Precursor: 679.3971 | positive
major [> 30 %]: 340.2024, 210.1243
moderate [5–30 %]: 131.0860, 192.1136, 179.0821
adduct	[2M+H]+
neutral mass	339.1947
formula	C20H25N3O2
smiles	c1cccc2c1CCC(N(C)C(=O)c1c(CC)c(CC)n[nH]c1=O)C2
instrument	Bruker timsTOF Pro 2
collision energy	40 eV
ccs	261.2
